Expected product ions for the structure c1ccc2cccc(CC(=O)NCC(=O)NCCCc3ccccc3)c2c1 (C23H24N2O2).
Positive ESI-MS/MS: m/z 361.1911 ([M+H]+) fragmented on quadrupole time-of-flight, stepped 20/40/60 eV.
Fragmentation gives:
{"moz": [91.054,119.086,136.113,141.071,153.071,170.097,193.135,226.086], "rel": [53,8,100,53,7,12,26,9], "label": ["C7H7+","C9H11+","C9H14N+","C11H9+","C12H9+","C12H12N+","C11H17N2O+","C14H12NO2+"]}
